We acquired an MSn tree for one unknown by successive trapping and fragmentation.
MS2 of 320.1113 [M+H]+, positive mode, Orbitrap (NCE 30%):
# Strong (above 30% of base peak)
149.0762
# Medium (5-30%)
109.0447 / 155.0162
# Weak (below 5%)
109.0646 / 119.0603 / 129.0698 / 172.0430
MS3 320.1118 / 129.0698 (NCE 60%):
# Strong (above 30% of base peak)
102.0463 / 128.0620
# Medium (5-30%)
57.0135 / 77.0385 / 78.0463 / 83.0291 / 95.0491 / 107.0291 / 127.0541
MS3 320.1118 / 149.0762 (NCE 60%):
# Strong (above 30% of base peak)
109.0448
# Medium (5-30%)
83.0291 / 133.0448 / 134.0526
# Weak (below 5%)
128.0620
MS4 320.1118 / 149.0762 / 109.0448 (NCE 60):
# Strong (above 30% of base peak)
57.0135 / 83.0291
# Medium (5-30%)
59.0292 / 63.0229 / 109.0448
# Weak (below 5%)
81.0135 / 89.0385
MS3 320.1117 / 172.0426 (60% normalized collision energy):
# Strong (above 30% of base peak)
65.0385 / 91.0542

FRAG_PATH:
C17H19FNO2S+, minus C7H10FNO2S gives C10H9+
C17H19FNO2S+, minus C7H9NO2S gives C10H10F+, minus C3H4 gives C7H6F+
C17H19FNO2S+, minus C10H9F gives C7H10NO2S+
FORMULA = C17H18FNO2S
NAME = Ro 67-7476
SMILES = Cc1ccc(S(=O)(=O)N2CCCC2c2ccc(F)cc2)cc1
